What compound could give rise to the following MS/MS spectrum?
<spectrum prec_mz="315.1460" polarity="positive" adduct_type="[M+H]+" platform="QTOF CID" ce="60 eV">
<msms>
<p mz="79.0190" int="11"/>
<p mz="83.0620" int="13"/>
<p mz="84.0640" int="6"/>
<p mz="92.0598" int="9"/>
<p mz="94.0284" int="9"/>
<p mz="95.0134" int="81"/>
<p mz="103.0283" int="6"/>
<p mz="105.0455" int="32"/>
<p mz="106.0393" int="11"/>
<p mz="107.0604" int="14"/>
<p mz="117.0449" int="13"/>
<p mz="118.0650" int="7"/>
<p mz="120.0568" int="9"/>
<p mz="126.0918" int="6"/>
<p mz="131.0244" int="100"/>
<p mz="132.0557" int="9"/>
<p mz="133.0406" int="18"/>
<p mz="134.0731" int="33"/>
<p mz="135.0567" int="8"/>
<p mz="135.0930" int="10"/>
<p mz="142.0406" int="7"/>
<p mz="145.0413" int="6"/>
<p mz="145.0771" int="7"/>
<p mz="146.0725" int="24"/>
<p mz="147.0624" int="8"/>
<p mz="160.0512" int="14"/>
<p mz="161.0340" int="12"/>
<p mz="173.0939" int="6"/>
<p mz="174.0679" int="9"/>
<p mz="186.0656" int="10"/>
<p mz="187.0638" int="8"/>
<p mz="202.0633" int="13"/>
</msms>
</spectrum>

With [M+H]+ as the ion type, we get M = 315.1460 - 1.0073 = 314.1387.
Within 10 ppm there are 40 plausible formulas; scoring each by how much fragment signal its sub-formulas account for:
C16H18N4O3 +2.7 ppm, 97%
C10H19N8O2P +5.9 ppm, 92%
C9H15FN10O2 +7.6 ppm, 98%
Equal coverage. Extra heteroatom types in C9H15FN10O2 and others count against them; C16H18N4O3 stands (+2.7 ppm, RDBE 10).
Interpretation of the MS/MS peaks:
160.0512 C8H6N3O+, loss of C8H13NO2
146.0725 C8H8N3+, loss of C8H11NO3
134.0731 C7H8N3+, loss of C9H11NO3
133.0406 C7H5N2O+, loss of C9H14N2O2
131.0244 C7H3N2O+, loss of C9H16N2O2
117.0449 C7H5N2+, loss of C9H14N2O3
107.0604 C6H7N2+, loss of C10H12N2O3
105.0455 C6H5N2+, loss of C10H14N2O3
83.0620 C4H7N2+, loss of C12H12N2O3
Assign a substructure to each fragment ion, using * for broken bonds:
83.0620 *N1CCN(*)CC1
The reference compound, CC(C)C(=O)N1CCN(c2oc(-c3ccco3)nc2C#N)CC1, has the formula C16H18N4O3.
